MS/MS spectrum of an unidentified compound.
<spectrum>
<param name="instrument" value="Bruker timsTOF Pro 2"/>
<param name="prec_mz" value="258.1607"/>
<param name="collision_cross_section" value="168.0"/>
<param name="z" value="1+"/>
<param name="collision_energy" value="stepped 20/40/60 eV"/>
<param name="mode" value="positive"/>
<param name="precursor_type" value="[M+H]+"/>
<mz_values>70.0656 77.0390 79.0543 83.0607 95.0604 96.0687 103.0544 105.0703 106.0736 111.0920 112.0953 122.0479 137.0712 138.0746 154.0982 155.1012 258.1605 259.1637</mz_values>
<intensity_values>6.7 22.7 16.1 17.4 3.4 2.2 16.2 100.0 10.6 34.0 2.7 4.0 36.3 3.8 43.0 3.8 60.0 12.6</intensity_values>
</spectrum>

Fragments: 154.0982 C7H12N3O+; 137.0712 C7H9N2O+; 111.0920 C6H11N2+; 105.0703 C8H9+; 103.0544 C8H7+; 83.0607 C4H7N2+; 79.0543 C6H7+; 77.0390 C6H5+
Formula: C15H19N3O
Rdbe: 8
Groups: amide, benzene ring, pyrazole
Smiles: CCc1c(C(=O)NC(C)c2ccccc2)cnn1C
Name: 5-ethyl-1-methyl-N-(1-phenylethyl)-1H-pyrazole-4-carboxamide
